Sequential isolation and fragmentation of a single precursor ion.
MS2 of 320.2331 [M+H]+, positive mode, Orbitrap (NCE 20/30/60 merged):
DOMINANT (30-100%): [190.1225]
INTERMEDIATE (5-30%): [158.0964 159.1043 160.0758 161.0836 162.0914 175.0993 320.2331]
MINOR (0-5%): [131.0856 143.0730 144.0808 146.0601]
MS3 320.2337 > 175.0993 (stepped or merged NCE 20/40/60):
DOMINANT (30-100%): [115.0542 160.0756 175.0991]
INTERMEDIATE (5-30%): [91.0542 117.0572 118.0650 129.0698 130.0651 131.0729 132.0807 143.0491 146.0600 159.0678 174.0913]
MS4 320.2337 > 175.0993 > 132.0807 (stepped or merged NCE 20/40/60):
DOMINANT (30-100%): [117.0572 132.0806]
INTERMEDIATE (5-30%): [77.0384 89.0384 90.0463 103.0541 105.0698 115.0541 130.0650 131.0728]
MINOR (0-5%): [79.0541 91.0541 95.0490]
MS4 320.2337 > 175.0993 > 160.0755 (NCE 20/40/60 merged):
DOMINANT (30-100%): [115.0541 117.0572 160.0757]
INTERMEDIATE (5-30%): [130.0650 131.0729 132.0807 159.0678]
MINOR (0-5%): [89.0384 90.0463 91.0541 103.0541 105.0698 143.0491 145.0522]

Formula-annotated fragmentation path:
C18H30N3O2+ -(C7H17N2O)-> C11H13NO+ -(C2H3O)-> C9H10N+
C18H30N3O2+ -(C7H17N2O)-> C11H13NO+ -(CH3)-> C10H10NO+
Which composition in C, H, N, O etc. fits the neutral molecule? C18H29N3O2
Tentative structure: c1cc(N)c(OC)c2c1CC(N1CCN(CCO)CC1)CCC2
